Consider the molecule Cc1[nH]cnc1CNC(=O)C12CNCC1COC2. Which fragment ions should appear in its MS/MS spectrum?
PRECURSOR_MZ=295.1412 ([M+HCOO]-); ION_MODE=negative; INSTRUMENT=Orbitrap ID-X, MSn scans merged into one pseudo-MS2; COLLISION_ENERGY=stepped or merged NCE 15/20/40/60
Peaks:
**large (>30%)** 41.9984 [CNO-]; 155.0825 [C7H11N2O2-]; 249.1351 [C12H17N4O2-]
**medium (5-30%)** 125.0721 [C6H9N2O-]
**small (<5%)** 44.9979; 81.0458 [C4H5N2-]; 96.0456 [C5H6NO-]
